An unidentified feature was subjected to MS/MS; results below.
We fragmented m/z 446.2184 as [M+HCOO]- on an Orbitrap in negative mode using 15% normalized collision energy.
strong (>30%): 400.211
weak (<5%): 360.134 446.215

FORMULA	C23H31NO5
SMILES	CC1CCC2C(C)(C)C(O)C(O)CC2(C)C12Cc1c(O)cc3c(c1O2)CNC3=O
NAME	Chartarlactam J
MAIN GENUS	Stachybotrys
